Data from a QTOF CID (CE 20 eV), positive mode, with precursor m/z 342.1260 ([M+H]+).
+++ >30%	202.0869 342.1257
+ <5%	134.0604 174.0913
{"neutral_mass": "341.1176", "formula": "C18H16FN3O3", "precursor_ion": "C18H17FN3O3+", "smiles": "COc1ccc(-c2nc(CCNC(=O)c3cncc(F)c3)co2)cc1"}
